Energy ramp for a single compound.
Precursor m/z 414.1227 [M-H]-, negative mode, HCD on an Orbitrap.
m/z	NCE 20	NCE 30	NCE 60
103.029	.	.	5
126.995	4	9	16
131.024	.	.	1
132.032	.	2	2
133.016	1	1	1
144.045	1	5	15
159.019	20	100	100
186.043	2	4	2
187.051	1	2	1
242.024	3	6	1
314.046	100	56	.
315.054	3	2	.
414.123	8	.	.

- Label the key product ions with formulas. 159.019 C8H3N2O2-; 126.995 C6H4ClO-
- Molecular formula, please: C21H22ClN3O4
- Identify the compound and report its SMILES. CC(Oc1ccccc1Cl)C(=O)Nc1ccc2onc(CN3CCOCC3)c2c1
